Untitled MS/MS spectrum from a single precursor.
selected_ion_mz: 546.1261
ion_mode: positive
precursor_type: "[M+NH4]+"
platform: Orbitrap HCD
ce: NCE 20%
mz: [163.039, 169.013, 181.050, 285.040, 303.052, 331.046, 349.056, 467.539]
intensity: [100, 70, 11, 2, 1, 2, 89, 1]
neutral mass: 528.0904
precursor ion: C25H24NO13+
formula: C25H20O13
rdbe: 16
class: Carboxylic acids and derivatives / Tetracarboxylic acids and derivatives
np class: Shikimates and Phenylpropanoids > Phenylpropanoids (C6-C3)
smiles: O=C(C=Cc1ccc(O)c(O)c1)OC1C=C(C(=O)O)OC(C(=O)O)C1OC(=O)C=Cc1ccc(O)c(O)c1
name: (2S,3R,4R)-3,4-bis[[(E)-3-(3,4-dihydroxyphenyl)prop-2-enoyl]oxy]-3,4-dihydro-2H-pyran-2,6-dicarboxylic acid
